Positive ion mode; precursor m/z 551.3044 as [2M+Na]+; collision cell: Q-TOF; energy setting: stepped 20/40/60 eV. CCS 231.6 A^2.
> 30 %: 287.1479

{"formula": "C13H20N4O2", "fragments": "287.1479 C13H20N4NaO2+", "rdbe": "6"}
